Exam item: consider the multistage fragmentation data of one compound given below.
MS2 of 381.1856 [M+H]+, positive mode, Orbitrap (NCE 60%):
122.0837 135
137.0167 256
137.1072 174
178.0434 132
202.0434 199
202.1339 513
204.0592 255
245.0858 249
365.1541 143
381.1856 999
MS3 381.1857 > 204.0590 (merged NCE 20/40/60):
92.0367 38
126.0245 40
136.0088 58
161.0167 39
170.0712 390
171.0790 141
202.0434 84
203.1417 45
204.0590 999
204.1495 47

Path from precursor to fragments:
C20H25N6S+ -(C10H15N3)-> C10H10N3S+
Candidate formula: C20H24N6S
Molecular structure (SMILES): CC(C)(C)c1ccc(N2CC3CN(c4nc5cnccc5s4)CC3C2)nn1
